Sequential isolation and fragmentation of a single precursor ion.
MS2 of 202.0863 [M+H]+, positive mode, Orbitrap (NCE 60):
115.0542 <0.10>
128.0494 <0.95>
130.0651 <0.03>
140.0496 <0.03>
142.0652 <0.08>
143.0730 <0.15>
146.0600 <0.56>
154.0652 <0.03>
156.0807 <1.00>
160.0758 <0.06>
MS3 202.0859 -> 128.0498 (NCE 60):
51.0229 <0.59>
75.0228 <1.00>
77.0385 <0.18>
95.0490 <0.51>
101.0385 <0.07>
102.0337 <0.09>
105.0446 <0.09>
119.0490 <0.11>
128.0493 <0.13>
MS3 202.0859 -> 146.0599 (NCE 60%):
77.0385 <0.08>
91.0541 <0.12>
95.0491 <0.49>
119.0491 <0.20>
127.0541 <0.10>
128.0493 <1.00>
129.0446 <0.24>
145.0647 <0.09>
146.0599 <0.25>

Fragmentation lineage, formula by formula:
C12H12NO2+ -(C3H6O2)-> C9H6N+
C12H12NO2+ -(C3H4O)-> C9H8NO+
Q: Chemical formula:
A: C12H11NO2
Q: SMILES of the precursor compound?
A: O=C(O)CCc1ccc2ccccc2n1
Q: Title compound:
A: 2-quinolinepropanoic acid
